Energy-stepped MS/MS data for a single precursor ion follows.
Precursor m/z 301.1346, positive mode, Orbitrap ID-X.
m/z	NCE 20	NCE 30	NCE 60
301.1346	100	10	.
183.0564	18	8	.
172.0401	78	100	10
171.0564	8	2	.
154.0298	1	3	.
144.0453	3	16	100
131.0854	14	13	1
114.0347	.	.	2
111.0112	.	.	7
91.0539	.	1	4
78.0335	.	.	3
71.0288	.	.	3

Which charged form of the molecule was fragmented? [M+H]+
Q: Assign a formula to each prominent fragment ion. 183.0564 C8H8FN2O2+, 172.0401 C10H6NO2+, 131.0854 C10H11+
Composition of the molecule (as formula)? C17H17FN2O2
What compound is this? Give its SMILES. COc1cnc(C(=O)N2CCC(c3ccccc3)C2)c(F)c1
